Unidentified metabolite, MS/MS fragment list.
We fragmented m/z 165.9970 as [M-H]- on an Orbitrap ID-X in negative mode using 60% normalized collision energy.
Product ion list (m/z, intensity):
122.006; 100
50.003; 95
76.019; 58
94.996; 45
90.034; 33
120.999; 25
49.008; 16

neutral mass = 167.0041
fragments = 122.006 C6H4NS-, 120.999 C6H3NS-, 94.996 C5H3S-
formula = C7H5NO2S
smiles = N#CCc1ccsc1C(=O)O
